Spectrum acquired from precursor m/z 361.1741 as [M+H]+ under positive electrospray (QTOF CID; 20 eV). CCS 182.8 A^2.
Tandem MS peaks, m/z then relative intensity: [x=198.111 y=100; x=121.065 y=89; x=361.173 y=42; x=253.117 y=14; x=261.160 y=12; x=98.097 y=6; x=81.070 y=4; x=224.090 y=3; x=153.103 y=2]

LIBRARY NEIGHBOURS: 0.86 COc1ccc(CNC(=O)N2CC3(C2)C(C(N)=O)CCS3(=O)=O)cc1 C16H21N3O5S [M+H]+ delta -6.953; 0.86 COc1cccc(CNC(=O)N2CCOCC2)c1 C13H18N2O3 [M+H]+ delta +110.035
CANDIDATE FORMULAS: C17H23F3N2O3 (+2.1 ppm), C23H24N2S (+2.2 ppm), C14H25ClN6O3 (-2.3 ppm), C15H23ClF2N6 (+7.6 ppm), C15H31F2O3PS (-8.7 ppm); 70 CHNOPSFCl formulas within 10 ppm
FORMULA: C17H23F3N2O3
PRECURSOR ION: C17H24F3N2O3+
SMILES: COc1ccc(CNC(=O)NC2CCCC(OCC(F)(F)F)C2)cc1
NAME: 3-[(4-methoxyphenyl)methyl]-1-[3-(2,2,2-trifluoroethoxy)cyclohexyl]urea
